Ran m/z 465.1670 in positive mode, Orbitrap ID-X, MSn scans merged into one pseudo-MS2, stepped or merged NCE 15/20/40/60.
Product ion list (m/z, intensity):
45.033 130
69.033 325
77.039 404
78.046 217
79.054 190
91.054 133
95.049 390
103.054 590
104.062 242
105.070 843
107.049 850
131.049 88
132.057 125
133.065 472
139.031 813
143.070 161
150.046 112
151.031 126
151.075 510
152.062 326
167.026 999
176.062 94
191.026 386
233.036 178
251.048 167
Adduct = [M+H]+
Formula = C24H29ClO7
Groups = alcohol, benzene ring, aryl chloride
Smiles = OCC1OC(c2ccc(Cl)c(Cc3ccc(OCCOC4CC4)cc3)c2)C(O)C(O)C1O
Name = Bexagliflozin
